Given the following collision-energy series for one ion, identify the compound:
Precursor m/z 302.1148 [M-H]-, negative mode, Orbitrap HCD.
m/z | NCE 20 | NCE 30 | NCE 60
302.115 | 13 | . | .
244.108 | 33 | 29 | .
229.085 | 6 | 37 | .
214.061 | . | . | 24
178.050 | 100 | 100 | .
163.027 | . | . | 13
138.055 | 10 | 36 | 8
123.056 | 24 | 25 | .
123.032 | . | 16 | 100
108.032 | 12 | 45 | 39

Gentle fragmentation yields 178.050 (C9H8NO3-) as the main ion, while stronger fragmentation makes 123.032 (C6H5NO2-) the main ion.
1. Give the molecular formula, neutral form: C15H17N3O4
2. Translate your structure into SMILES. O=c1cc(C)n(CC(=O)Nc2ccc(OC)nc2)cc1OC
